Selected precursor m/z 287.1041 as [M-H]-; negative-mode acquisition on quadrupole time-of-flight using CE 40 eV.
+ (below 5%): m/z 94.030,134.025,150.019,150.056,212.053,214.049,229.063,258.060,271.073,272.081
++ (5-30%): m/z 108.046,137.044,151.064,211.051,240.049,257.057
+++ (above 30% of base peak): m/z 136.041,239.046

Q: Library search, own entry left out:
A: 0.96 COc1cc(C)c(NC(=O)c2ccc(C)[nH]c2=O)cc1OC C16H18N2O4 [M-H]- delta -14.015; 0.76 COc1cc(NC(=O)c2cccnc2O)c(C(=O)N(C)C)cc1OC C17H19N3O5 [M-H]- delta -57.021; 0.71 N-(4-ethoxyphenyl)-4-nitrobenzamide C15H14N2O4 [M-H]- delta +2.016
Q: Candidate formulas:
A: C15H16N2O4 (+1.3 ppm), C8H21FN4O2S2 (+8.3 ppm), C13H15F3N2O2 (+9.8 ppm); 39 CHNOPSFCl formulas within 10 ppm
Q: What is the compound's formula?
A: C15H16N2O4
Q: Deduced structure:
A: COc1cc(C)c(NC(=O)c2cccnc2O)cc1OC
